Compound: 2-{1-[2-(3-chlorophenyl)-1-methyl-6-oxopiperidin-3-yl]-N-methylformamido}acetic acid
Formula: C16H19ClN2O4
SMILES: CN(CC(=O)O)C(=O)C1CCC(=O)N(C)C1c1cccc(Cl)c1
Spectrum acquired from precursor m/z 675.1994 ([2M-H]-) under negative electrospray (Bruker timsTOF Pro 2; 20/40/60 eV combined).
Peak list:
S [> 30 %]: 337.0958 [C16H18ClN2O4-]. M [5–30 %]: 236.0844 [C13H15ClNO-]. W [≤ 5 %]: 88.0400 [C3H6NO2-].
